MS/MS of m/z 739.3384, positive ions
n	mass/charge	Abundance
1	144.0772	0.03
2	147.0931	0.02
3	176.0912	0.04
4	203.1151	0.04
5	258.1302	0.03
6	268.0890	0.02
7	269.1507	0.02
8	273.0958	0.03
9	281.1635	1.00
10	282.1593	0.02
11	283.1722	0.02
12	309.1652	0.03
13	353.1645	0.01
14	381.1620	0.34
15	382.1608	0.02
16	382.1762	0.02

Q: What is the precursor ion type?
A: [2M+Na]+
Q: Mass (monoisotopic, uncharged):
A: 358.1753
Q: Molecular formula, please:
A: C17H22N6O3
Q: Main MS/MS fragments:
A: 203.1151 C10H16N2NaO+
Q: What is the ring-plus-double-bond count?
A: 10
Q: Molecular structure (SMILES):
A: C#CCCC1(CCC(=O)NC2CCCCC2n2cc(C(=O)O)nn2)N=N1
Q: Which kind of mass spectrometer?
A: Bruker timsTOF Pro 2
Q: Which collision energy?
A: 40 eV
Q: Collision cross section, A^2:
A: 263.9
